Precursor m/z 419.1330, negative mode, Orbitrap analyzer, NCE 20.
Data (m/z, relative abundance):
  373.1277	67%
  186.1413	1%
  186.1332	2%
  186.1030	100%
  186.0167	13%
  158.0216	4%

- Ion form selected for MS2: [M+HCOO]-
- Elemental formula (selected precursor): C20H18F3N4O3-
- What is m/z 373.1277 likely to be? C19H16F3N4O-
- Neutral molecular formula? C19H17F3N4O
- Functional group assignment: urea, benzene ring, pyrazole, aryl fluoride
- Output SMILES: Cc1nn(C)c(NC(=O)NCc2cc(F)c(F)c(F)c2)c1-c1ccccc1
- Identify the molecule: 3-(1,3-dimethyl-4-phenyl-1H-pyrazol-5-yl)-1-[(3,4,5-trifluorophenyl)methyl]urea
